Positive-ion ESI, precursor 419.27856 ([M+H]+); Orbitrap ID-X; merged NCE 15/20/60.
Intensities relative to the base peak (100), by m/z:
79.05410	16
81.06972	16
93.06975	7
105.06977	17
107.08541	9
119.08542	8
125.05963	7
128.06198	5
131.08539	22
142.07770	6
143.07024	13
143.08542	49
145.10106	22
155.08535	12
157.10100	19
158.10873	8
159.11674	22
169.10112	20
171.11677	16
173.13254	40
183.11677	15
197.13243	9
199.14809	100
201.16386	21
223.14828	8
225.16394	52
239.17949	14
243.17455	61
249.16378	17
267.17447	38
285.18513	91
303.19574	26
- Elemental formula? C25H38O5
- Canonical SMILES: CCC(C)(C)C(=O)OC1CC(C)C=C2C=CC(C)C(CCC3CC(O)CC(=O)O3)C21
- What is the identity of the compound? simvastatin
